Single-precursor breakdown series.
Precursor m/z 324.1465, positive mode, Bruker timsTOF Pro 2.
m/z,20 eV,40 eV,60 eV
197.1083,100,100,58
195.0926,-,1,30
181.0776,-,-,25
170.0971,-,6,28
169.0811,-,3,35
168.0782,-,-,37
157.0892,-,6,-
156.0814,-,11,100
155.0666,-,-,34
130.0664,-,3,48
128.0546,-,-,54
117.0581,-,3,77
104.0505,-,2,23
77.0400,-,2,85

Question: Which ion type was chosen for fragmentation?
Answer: [M+H]+
Question: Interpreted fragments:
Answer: 197.1083 C13H13N2+; 195.0926 C13H11N2+; 181.0776 C12H9N2+; 104.0505 C7H6N+; 77.0400 C6H5+
Question: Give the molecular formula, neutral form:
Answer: C17H17N5O2
Question: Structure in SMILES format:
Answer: COC(=O)c1ncn(Cc2nn(-c3ccccc3)c3c2CCC3)n1
